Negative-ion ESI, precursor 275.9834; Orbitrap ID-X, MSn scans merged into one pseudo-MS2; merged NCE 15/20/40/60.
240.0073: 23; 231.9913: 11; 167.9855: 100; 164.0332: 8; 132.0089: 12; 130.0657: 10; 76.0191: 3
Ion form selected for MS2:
[M+Cl]-
Possible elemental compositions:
C9H8NO5P (0.0 ppm), C10H8ClNO4 (-0.8 ppm), C5H9Cl2N5O2 (+2.8 ppm), C6H6F3N3O2S (+3.0 ppm), C6H9FNO6P (-4.8 ppm); 12 CHNOPSFCl formulas within 5 ppm
Which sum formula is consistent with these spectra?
C10H8ClNO4
Which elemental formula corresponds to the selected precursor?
C10H8Cl2NO4-
Neutral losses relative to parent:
ClH (hydrogen chloride) to 240.0073
Can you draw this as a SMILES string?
O=C(O)CCn1c(=O)oc2cc(Cl)ccc21
